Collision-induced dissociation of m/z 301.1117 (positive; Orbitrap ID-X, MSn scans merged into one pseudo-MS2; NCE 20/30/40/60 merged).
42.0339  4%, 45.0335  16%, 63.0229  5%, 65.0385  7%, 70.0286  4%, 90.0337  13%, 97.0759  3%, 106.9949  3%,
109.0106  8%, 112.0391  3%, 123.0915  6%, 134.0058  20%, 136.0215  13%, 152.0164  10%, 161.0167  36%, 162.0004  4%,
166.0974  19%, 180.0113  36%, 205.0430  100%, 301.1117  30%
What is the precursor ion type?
[M+H]+
What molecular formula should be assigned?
C15H16N4OS
Report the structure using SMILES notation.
c1ccc2sc(C(=O)NCCn3nc(C)cc3C)nc2c1
